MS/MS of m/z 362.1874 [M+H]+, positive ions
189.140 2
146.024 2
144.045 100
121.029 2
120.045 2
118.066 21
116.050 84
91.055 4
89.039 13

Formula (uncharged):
C22H23N3O2
Main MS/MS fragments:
144.045 C9H6NO+, 118.066 C8H8N+, 116.050 C8H6N+, 89.039 C7H5+
Resolved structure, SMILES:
CC1CCN(C(=O)c2ccc(NC(=O)c3cc4ccccn4c3)cc2)CC1
MS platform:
Bruker timsTOF Pro 2
Collision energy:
60 eV
Collision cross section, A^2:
200.4
